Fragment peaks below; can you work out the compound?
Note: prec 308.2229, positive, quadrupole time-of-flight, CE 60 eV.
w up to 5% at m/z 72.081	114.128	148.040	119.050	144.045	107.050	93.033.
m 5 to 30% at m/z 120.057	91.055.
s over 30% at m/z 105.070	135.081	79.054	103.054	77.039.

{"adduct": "[M+H]+", "precursor_ion": "C18H30NO3+", "fragments": "135.081 C9H11O+, 105.070 C8H9+, 103.054 C8H7+, 79.054 C6H7+, 77.039 C6H5+", "formula": "C18H29NO3", "smiles": "CCC(NC(=O)CC(C)c1ccccc1OC)C(O)C(C)C"}
